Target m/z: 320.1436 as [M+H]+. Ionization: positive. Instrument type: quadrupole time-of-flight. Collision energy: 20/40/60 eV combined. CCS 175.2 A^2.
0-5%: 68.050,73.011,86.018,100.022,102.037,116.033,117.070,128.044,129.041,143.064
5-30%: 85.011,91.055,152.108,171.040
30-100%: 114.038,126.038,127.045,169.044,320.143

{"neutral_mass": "319.1354", "diagnostic_ions": "91.055 = benzyl/tropylium", "formula": "C16H21N3O2S", "smiles": "c1ccccc1CC(CO)NC(=O)NCc1sc(C)nc1C", "name": "3-[(2,4-dimethyl-1,3-thiazol-5-yl)methyl]-1-[(2S)-1-hydroxy-3-phenylpropan-2-yl]urea"}
